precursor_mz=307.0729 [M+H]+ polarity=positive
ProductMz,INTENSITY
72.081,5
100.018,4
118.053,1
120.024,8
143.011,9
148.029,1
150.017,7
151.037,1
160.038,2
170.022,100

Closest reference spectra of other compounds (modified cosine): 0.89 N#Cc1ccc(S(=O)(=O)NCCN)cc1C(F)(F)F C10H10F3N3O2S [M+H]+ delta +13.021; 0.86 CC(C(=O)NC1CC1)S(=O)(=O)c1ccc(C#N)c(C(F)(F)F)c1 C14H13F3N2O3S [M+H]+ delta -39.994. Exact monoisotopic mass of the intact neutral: 306.0650. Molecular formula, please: C12H13F3N2O2S. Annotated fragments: 170.022 C8H3F3N+, 143.011 C7H2F3+, 100.018 C7H2N+, 72.081 C4H10N+. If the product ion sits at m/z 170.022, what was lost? C4H11NO2S. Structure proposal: c1c(C(F)(F)F)ccc(S(=O)(=O)N(CC)CC)c1C#N. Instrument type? Bruker timsTOF Pro 2. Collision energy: 60 eV. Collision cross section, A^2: 157.3.
